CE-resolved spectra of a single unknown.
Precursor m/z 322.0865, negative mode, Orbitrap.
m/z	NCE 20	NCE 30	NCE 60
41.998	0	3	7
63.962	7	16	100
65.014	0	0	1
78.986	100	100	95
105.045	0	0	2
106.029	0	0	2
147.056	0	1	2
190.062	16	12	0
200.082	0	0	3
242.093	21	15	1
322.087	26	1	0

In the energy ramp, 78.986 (CH3O2S-) starts as the base peak and 63.962 (O2S-) ends as it.
{"adduct": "[M-H]-", "fragments": "242.093 C13H12N3O2-, 190.062 C9H8N3O2-, 78.986 CH3O2S-, 63.962 O2S-", "formula": "C14H17N3O4S", "smiles": "Cc1ccc(-c2cc(C(=O)N3CCC(S(C)(=O)=O)C3)n[nH]2)o1"}
